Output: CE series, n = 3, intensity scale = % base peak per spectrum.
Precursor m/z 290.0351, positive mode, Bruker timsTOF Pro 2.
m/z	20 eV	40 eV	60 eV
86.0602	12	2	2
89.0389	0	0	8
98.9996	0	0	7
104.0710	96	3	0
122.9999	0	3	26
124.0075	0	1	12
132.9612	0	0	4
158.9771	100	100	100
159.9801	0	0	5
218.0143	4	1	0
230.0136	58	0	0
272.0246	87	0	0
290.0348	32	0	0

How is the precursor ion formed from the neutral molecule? [M+H]+. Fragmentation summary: 272.0246 C12H12Cl2NO2+; 230.0136 C10H10Cl2NO+; 158.9771 C7H5Cl2+; 124.0075 C7H5Cl+; 122.9999 C7H4Cl+; 104.0710 C4H10NO2+; 86.0602 C4H8NO+. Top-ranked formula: C12H13Cl2NO3. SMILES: CN(CCC(=O)O)C(=O)Cc1ccc(Cl)cc1Cl.
